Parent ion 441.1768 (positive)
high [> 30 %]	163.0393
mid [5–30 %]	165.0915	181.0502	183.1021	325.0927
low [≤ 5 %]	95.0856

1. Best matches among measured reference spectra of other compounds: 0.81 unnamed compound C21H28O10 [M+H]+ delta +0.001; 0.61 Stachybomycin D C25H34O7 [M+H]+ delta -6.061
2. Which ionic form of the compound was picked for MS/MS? [M+H]+
3. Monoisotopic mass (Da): 440.1682
4. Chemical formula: C21H28O10
5. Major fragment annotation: 183.1021 C10H15O3+; 165.0915 C10H13O2+; 163.0393 C9H7O3+
6. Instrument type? Orbitrap ID-X
7. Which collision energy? NCE 20%
